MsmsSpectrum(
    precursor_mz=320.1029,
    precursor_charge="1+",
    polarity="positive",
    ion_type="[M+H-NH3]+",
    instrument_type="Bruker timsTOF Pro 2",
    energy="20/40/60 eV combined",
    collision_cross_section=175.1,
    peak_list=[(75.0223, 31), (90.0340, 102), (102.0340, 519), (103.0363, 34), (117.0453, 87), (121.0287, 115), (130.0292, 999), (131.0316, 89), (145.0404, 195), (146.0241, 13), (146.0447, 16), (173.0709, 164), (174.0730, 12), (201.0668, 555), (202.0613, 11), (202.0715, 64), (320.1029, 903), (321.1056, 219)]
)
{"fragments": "201.0668 C11H9N2O2+; 173.0709 C10H9N2O+; 145.0404 C8H5N2O+; 130.0292 C8H4NO+; 102.0340 C7H4N+", "formula": "C18H16N4O3", "rdbe": "13", "smiles": "CCn1nc(C(=O)Nc2ccc(C(N)=O)cc2)c2ccccc2c1=O", "name": "N-(4-carbamoylphenyl)-3-ethyl-4-oxo-3,4-dihydrophthalazine-1-carboxamide"}
